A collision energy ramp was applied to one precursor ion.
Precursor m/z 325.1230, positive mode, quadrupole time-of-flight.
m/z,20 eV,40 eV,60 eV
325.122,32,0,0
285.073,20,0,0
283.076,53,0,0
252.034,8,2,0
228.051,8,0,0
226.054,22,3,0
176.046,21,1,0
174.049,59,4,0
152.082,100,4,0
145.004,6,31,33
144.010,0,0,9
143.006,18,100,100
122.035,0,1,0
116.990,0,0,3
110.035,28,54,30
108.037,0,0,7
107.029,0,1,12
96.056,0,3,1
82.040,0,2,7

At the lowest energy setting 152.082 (C7H10N3O+) is the base peak; at the highest, 143.006 (C7H5ClF+) is.
Q: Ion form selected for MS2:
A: [M+H]+
Q: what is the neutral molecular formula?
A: C15H18ClFN4O
Q: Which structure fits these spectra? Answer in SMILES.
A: CC(C)n1nccc1NC(=O)N(C)Cc1c(F)cccc1Cl
Q: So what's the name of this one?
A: 1-[(2-chloro-6-fluorophenyl)methyl]-1-methyl-3-[1-(propan-2-yl)-1H-pyrazol-5-yl]urea
